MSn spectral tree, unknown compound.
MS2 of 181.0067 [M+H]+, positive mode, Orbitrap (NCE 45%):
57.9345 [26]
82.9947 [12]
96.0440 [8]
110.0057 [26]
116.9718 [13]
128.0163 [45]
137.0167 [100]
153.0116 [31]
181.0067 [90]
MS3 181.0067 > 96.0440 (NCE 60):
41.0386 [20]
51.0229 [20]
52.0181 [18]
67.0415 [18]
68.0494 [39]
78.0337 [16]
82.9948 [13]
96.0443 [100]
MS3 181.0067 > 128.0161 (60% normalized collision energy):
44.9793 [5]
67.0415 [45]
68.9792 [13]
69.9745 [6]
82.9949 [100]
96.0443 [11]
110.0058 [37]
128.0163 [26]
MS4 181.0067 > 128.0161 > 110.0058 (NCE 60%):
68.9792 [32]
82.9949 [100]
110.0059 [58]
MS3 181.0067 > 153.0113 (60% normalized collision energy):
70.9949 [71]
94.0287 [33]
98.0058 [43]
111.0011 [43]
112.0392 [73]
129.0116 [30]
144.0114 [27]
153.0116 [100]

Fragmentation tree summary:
C7H5N2O2S+ -(CO)-> C6H5N2OS+
{"formula": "C7H4N2O2S", "smiles": "O=C(O)c1ccnc2ncsc12"}
